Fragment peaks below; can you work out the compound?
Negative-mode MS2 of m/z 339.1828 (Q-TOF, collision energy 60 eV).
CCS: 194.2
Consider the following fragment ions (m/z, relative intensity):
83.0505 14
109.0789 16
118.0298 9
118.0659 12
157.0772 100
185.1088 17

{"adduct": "[M-H]-", "formula": "C19H24N4O2", "smiles": "CCc1cc(C(=O)Nc2cccc(CN3CCCCC3=O)c2)n(C)n1"}
